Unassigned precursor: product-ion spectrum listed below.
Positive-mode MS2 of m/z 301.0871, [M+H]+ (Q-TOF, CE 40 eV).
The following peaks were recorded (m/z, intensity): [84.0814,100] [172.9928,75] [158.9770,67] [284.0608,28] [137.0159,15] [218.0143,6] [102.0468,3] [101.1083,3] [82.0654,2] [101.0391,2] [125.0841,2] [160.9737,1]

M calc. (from [M+H]+): 301.0871 - 1.0073 = 300.0798 Da
Got 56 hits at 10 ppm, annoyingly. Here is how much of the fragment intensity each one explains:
C8H15F2N4O4P -0.2 ppm, 94%
C14H18Cl2N2O +0.7 ppm, 100%
C13H18ClN2O2P +1.3 ppm, 100%
C9H17FN2O6S +2.3 ppm, 93%
C12H14ClFN4O2 +3.0 ppm, 100%
Result: C14H18Cl2N2O (+0.7 ppm, RDBE 6). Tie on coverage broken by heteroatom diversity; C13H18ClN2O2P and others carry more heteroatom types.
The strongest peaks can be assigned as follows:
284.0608 C14H16Cl2NO+, loss of ammonia (H3N)
218.0143 C9H10Cl2NO+, loss of C5H9N
172.9928 C8H7Cl2+, loss of C6H12N2O
158.9770 C7H5Cl2+, loss of C7H14N2O
137.0159 C8H6Cl+, loss of C6H13ClN2O
102.0468 C8H6+, loss of C6H13Cl2N2O
84.0814 C5H10N+, loss of C9H9Cl2NO
Cleavage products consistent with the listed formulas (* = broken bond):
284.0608 *CC1CCCN1C(=O)CCc1ccc(Cl)cc1Cl
218.0143 *N(*)C(=O)CCc1ccc(Cl)cc1Cl
172.9928 *CCc1ccc(Cl)cc1Cl
158.9770 *Cc1ccc(Cl)cc1Cl
Assigned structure NCC1CCCN1C(=O)CCc1ccc(Cl)cc1Cl; molecular formula C14H18Cl2N2O.
